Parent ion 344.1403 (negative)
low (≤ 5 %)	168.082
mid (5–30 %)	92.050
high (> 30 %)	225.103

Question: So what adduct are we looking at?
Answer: [M-H]-
Question: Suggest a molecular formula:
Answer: C21H19N3O2
Question: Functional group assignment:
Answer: amide; urea; benzene ring
Question: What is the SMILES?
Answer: CN(C(=O)c1cccc(NC(=O)Nc2ccccc2)c1)c1ccccc1
Question: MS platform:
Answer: Orbitrap ID-X
Question: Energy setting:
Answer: NCE 20%
